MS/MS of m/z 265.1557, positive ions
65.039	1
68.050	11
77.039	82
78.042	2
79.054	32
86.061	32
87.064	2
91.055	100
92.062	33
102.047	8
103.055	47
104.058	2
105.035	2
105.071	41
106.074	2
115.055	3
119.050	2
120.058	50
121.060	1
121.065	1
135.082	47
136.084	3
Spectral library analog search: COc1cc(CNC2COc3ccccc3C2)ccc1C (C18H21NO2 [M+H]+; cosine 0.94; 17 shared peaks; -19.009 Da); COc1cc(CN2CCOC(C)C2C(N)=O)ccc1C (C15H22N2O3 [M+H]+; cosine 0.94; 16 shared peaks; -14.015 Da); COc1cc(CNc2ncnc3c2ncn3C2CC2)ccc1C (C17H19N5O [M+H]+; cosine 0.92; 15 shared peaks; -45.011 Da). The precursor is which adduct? [M+H]+. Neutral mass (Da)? 264.1474. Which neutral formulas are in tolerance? C7H20N8OS (+1.3 ppm), C14H20N2O3 (+3.9 ppm), C14H20F4 (-6.4 ppm); 13 CHNOPSFCl formulas within 10 ppm. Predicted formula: C14H20N2O3. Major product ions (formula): 120.058 C8H8O+; 91.055 C7H7+; 77.039 C6H5+. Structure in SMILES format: COc1cc(CNC(=O)C2CC(O)CN2)ccc1C. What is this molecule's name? 4-hydroxy-N-[(3-methoxy-4-methylphenyl)methyl]pyrrolidine-2-carboxamide. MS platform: Bruker timsTOF Pro 2. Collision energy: 60 eV. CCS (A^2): 170.6.
